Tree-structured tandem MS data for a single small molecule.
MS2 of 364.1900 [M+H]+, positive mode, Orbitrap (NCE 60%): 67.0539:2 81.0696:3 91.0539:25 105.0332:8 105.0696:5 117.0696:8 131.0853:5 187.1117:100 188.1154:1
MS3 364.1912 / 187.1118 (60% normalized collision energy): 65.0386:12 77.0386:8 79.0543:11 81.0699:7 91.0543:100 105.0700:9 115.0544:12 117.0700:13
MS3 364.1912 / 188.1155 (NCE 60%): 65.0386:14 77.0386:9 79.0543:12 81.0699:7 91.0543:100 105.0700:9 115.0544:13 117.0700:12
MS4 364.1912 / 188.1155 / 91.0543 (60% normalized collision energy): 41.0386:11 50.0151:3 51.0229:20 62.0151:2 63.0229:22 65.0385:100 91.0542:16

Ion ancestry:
C23H26NO3+, minus C10H11NO2 gives C13H15O+
{"formula": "C23H25NO3", "smiles": "Cc1ccc2c(c1)C(O)(CC(=O)c1ccc(C3CCCCC3)cc1)C(=O)N2", "name": "3-[2-(4-cyclohexylphenyl)-2-oxoethyl]-3-hydroxy-5-methyl-1,3-dihydro-2H-indol-2-one"}
